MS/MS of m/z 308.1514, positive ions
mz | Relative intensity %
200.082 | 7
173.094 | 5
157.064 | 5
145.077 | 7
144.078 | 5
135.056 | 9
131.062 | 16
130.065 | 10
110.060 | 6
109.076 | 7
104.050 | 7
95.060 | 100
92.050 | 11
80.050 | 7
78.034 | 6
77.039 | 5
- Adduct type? [M+H]+
- Neutral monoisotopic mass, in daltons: 307.1433
- State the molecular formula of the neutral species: C17H17N5O
- Assign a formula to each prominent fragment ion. 200.082 C11H10N3O+, 135.056 C7H7N2O+, 109.076 C6H9N2+, 95.060 C5H7N2+, 92.050 C6H6N+, 80.050 C5H6N+, 78.034 C5H4N+, 77.039 C6H5+
- Which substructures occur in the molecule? amide; pyridine; pyrazole
- Structure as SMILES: Cc1ccc(NC(=O)c2ccc(-n3nc(C)cc3C)nc2)cn1
- Compound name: 6-(3,5-dimethyl-1H-pyrazol-1-yl)-N-(6-methylpyridin-3-yl)pyridine-3-carboxamide
- Instrument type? Bruker timsTOF Pro 2
- Which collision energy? 60 eV
- CCS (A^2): 184.4
